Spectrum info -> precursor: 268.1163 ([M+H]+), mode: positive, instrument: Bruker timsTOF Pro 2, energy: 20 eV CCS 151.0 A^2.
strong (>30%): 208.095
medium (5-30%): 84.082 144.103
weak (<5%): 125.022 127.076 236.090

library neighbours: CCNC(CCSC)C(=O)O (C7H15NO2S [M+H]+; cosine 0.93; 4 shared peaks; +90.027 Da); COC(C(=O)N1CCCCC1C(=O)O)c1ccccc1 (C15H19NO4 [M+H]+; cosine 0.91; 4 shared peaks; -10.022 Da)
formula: C11H16F3NO3
neutral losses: CH4O (methanol) to 236.090
rdbe: 3
name: methyl 1-(4,4,4-trifluorobutanamido)cyclopentane-1-carboxylate
smiles: COC(=O)C1(NC(=O)CCC(F)(F)F)CCCC1
